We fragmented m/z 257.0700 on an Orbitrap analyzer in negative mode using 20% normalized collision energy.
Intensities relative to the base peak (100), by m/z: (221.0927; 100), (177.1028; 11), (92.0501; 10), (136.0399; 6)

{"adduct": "[M+Cl]-", "formula": "C11H14N2O3", "smiles": "c1cc(C(=O)O)ccc1NC(=O)NC(C)C"}
